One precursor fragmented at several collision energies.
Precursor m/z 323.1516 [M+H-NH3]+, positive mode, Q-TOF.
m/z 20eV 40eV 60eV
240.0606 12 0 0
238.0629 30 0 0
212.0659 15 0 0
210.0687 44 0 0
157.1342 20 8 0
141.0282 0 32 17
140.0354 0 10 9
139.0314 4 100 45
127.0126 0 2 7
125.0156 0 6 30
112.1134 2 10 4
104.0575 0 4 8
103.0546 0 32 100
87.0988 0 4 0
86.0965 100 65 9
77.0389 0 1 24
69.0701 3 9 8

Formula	C18H21N5O2
Smiles	NC(=O)C1CC(NC(=O)N2CC=C(c3c[nH]c4ncccc34)CC2)C1
